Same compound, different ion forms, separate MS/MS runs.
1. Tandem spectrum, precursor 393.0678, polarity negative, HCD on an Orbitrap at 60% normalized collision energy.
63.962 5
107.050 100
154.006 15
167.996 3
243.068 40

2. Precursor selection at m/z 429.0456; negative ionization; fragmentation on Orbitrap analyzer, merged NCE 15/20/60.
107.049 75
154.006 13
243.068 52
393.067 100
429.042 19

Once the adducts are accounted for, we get 394.0751 from 393.0678 as [M-H]-, 394.0762 from 429.0456 as [M+Cl]-.
Write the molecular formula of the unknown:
C18H19ClN2O4S
Which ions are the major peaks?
from the [M-H]- precursor, 243.068 C14H12ClN2-, 107.050 C7H7O-, 63.962 O2S-
Which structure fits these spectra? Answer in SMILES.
Cc1cccc(OCC(=O)Nc2ccc(Cl)c(N3CCCS3(=O)=O)c2)c1
